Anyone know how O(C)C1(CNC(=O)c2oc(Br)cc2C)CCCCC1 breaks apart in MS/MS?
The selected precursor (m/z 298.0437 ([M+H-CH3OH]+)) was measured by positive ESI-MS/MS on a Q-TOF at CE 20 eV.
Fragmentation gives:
[95.0858,131] = C7H11+ | [186.9391,652] = C6H4BrO2+ | [203.9663,363] = C6H7BrNO2+ | [215.9662,369] = C7H7BrNO2+ | [298.0440,999] = C13H17BrNO2+
